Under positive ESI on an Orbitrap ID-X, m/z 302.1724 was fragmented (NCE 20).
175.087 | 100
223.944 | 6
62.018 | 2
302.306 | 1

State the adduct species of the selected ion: [M+H]+. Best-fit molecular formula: C14H19N7O. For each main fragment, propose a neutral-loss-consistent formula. 175.087 C10H11N2O+. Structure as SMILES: c1(=O)n(C)c2ccc(CNc3nnnn3CCC)cc2n1C.
